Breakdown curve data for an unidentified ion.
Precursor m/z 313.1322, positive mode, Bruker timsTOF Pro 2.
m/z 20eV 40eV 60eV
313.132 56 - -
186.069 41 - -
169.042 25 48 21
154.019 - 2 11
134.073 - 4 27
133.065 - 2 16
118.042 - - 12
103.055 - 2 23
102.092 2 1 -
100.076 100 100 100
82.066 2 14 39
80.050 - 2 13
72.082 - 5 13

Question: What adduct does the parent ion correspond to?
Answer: [M+H]+
Question: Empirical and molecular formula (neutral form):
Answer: C15H21ClN2O3
Question: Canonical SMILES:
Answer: COc1ccc(CCNC(=O)C2NCCOC2C)c(Cl)c1
